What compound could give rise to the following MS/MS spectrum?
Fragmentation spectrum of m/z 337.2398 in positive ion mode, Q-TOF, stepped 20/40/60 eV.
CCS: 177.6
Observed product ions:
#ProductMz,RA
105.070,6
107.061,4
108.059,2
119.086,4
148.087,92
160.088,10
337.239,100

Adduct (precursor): [M+H]+. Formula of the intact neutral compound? C21H28N4. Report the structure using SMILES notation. Cc1cccc(C(NCc2cnc3nc(C)cc(C)n23)C(C)(C)C)c1.
